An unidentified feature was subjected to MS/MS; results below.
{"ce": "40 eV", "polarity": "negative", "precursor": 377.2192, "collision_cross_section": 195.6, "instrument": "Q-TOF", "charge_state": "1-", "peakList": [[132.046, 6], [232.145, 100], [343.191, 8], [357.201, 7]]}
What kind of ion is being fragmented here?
[M+HCOO]-
Give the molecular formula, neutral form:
C18H28N4O2
Which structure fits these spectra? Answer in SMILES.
CC(C)(C)NC(=O)N1CCC(NC(=O)CCc2ccncc2)CC1
